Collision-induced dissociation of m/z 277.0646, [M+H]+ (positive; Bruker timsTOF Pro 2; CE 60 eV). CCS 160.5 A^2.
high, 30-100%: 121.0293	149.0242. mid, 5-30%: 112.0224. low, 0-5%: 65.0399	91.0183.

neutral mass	276.0569
precursor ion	C13H13N2O3S+
fragments	149.0242 C8H5O3+, 121.0293 C7H5O2+, 112.0224 C5H6NS+
formula	C13H12N2O3S
rdbe	9
groups	amide; benzene ring; thiazole
smiles	CC(NC(=O)c1ccc2c(c1)OCO2)c1nccs1
